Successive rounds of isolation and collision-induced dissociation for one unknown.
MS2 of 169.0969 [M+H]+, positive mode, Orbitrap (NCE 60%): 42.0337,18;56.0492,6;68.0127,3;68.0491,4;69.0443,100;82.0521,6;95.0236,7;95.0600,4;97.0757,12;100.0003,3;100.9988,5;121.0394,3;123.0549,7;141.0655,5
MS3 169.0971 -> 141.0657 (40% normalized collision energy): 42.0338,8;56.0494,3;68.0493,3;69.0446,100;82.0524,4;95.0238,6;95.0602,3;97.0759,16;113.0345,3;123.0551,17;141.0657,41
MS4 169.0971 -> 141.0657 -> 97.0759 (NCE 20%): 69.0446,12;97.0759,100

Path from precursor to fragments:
C8H13N2O2+ -(C2H4)-> C6H9N2O2+ -(CO2)-> C5H9N2+
formula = C8H12N2O2
name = 1,5-diethyl-1H-pyrazole-4-carboxylic acid
smiles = CCc1c(C(=O)O)cnn1CC
